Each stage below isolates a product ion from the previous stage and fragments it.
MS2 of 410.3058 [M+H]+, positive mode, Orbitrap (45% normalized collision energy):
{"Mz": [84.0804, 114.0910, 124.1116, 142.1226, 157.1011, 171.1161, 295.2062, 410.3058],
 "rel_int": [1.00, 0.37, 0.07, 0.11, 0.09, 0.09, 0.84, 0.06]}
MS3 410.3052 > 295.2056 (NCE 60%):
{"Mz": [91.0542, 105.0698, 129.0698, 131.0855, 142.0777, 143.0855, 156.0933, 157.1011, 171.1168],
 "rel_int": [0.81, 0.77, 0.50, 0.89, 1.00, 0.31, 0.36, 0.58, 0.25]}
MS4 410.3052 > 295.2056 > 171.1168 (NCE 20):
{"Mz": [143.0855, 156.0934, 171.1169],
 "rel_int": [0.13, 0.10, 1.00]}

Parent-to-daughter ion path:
C27H40NO2+ -(C6H13NO)-> C21H27O+ -(C8H12O)-> C13H15+
Neutral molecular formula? C27H39NO2. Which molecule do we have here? Veratramine. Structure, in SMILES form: Cc1c(C(C)C2NCC(C)CC2O)ccc2c1CC1C2CC=C2CC(O)CCC21C.
